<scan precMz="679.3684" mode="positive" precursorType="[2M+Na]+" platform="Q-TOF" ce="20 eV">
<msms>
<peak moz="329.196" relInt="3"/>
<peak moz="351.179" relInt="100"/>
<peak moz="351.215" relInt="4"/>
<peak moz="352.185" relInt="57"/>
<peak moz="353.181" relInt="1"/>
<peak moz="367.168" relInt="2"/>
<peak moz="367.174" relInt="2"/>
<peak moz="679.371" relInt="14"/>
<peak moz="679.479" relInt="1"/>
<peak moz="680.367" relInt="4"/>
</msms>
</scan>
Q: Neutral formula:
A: C18H24N4O2
